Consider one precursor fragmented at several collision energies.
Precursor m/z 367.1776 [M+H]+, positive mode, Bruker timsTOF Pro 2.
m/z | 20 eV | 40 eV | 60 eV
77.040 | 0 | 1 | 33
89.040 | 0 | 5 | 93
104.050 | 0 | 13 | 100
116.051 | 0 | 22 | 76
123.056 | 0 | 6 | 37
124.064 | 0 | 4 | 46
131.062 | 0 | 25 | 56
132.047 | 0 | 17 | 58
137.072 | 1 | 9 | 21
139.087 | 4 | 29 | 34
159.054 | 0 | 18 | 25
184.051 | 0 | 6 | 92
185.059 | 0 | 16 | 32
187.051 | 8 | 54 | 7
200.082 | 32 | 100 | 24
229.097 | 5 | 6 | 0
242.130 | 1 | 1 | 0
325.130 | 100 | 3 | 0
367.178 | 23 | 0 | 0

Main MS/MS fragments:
325.130 C17H17N4O3+, 200.082 C11H10N3O+, 187.051 C10H7N2O2+, 184.051 C10H6N3O+, 159.054 C9H7N2O+, 139.087 C7H11N2O+, 137.072 C7H9N2O+, 131.062 C8H7N2+
What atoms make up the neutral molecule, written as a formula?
C20H22N4O3
Annotated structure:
c1ccc(OC)c(N(C)C(=O)c2cc(C3CC3)nc3onc(CCC)c23)n1
